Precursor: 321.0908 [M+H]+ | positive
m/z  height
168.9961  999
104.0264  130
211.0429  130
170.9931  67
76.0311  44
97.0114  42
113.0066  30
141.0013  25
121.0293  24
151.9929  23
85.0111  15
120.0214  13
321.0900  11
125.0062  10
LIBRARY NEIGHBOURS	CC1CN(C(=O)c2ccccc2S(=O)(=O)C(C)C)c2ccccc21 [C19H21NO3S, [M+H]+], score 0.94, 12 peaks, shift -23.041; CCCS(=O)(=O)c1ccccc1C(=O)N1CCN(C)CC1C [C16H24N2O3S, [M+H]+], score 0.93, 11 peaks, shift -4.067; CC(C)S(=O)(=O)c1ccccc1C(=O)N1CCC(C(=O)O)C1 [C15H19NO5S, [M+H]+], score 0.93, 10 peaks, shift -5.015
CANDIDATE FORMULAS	C15H16N2O4S (+1.4 ppm), C18H12F4O (+3.4 ppm), C14H19F2O2PS (+7.4 ppm); 78 CHNOPSFCl formulas within 10 ppm
FORMULA	C15H16N2O4S
FRAGMENTS	211.0429 C10H11O3S+, 168.9961 C7H5O3S+, 113.0066 C5H5OS+, 104.0264 C7H4O+, 97.0114 C5H5S+, 76.0311 C6H4+
SMILES	CC(C)S(=O)(=O)c1ccccc1C(=O)Nc1cccnc1O
NAME	N-(2-hydroxypyridin-3-yl)-2-(propane-2-sulfonyl)benzamide
INSTRUMENT	Bruker timsTOF Pro 2
COLLISION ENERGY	20/40/60 eV combined
CCS	167.8
